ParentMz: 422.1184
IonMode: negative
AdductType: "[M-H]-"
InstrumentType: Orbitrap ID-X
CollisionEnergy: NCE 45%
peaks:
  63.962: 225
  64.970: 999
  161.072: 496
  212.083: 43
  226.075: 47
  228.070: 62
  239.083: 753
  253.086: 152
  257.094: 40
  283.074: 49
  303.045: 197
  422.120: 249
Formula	C22H21N3O4S
Smiles	c1(S(=O)(=O)NCc2cccc(C)c2)ccc2c(c1)C(=O)N(CC)c1ncccc1O2
